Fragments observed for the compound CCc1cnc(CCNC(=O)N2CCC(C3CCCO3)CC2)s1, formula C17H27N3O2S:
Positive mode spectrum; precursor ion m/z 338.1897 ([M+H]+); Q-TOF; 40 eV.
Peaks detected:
mz = 87.027, 125.030, 127.046, 138.129, 140.054, 156.139, 183.059
RA = 2, 3, 3, 5, 53, 34, 100
